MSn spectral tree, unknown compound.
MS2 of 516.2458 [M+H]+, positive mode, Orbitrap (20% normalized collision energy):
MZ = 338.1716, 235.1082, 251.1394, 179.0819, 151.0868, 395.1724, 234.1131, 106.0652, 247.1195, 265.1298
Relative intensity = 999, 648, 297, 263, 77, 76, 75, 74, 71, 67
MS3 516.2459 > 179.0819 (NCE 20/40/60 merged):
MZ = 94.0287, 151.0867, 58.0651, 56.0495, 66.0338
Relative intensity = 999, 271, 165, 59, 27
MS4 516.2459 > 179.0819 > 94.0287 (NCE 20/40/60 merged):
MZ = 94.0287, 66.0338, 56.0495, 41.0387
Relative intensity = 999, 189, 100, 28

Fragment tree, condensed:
C25H34N5O7+ -(C16H23N3O5)-> C9H11N2O2+ -(C4H7NO)-> C5H4NO+
Q: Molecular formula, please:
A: C25H33N5O7
Q: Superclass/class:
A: Organic acids and derivatives > Peptidomimetics > Hybrid peptides
Q: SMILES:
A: CCC(NC(=O)CC(NC(=O)C(CO)NC(=O)C(CC)NC(=O)c1ccc[nH]1)c1ccccc1)C(=O)O
Q: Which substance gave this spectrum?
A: Asterinin D
Q: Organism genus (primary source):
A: Aster
